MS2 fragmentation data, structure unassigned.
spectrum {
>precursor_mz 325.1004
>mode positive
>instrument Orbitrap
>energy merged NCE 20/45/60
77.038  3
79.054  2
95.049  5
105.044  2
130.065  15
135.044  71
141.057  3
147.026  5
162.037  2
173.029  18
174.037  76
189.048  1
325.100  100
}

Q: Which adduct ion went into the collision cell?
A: [M+H]+
Q: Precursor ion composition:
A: C18H17N2O2S+
Q: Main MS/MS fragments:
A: 174.037 C10H8NS+; 173.029 C10H7NS+; 135.044 C8H7O2+
Q: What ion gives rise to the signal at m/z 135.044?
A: C8H7O2+
Q: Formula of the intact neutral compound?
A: C18H16N2O2S
Q: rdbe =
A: 12
Q: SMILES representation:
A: COc1ccccc1C(=O)NCc1cccnc1-c1cccs1
